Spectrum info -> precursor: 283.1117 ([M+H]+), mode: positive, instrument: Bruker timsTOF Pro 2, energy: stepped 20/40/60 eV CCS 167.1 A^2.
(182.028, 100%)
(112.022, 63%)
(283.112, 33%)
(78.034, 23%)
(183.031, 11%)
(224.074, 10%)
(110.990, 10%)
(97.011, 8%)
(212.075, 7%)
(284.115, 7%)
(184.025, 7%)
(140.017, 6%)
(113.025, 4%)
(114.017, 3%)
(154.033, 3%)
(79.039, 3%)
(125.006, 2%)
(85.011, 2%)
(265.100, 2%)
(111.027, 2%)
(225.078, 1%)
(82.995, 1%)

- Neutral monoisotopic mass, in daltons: 282.1038
- Which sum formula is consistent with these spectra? C13H18N2O3S
- Assign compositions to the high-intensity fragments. 182.028 C8H8NO2S+; 112.022 C5H6NS+; 78.034 C5H4N+
- Seeing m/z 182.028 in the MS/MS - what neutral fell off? C5H11NO
- SMILES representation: C1(NC(=O)c2ccc(CNC(C)=O)s2)CCCOC1
